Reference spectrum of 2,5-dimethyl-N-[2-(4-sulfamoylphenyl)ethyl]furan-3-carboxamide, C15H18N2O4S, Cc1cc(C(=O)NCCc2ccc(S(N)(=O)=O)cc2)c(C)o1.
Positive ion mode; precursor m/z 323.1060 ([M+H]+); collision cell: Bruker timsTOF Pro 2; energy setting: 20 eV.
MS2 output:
m/z (Th) = 97.065; 123.044; 167.017; 258.112; 288.069; 306.080; 323.107
Abundance = 33; 98; 33; 49; 25; 60; 100
ion = C6H9O+; C7H7O2+; C8H7O2S+; -; C15H14NO3S+; C15H16NO4S+; C15H19N2O4S+
